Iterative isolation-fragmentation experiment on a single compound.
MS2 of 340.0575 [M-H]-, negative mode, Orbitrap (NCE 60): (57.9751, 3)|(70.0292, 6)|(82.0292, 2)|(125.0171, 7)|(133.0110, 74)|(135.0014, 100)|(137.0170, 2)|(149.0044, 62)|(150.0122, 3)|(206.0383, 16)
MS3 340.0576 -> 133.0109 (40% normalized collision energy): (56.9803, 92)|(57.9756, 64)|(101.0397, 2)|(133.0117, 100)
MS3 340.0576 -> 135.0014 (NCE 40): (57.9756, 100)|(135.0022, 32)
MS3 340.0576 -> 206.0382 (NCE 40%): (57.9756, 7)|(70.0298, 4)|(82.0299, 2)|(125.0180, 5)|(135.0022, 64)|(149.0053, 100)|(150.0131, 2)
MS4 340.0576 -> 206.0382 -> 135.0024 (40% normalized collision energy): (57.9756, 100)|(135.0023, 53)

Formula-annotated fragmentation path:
C17H14N3OS2- -(C9H9N3OS)-> C8H5S-
C17H14N3OS2- -(C11H11NOS)-> C6H3N2S-
C17H14N3OS2- -(C8H6S)-> C9H8N3OS- -(C3H5NO)-> C6H3N2S-
Formula: C17H15N3OS2
SMILES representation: CC(O)(CNc1nc2cnccc2s1)c1cc2ccccc2s1
